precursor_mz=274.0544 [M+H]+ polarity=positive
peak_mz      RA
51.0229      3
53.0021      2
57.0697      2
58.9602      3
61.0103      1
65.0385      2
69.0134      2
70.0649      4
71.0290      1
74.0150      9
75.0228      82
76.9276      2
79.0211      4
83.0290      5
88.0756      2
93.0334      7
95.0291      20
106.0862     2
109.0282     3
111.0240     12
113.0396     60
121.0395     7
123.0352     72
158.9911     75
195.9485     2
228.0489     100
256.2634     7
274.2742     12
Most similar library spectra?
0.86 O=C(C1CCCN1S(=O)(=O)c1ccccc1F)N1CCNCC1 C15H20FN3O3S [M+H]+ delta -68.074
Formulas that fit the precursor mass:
C11H12FNO4S (+0.1 ppm), C9H14F3NOS2 (+0.9 ppm), C11H10ClF2N3O (-3.4 ppm); 17 CHNOPSFCl formulas within 5 ppm
Neutral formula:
C11H12FNO4S
What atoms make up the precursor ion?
C11H13FNO4S+
Which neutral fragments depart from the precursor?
CH2O2 (formic acid (or H2O + CO)) to 228.0489
Substructures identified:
carboxylic acid; sulfonamide; benzene ring; pyrrolidine; aryl fluoride
Top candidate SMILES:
O=C(O)C1CCCN1S(=O)(=O)c1ccccc1F
MS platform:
Orbitrap ID-X, MSn scans merged into one pseudo-MS2
Collision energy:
merged NCE 20/30/40/60
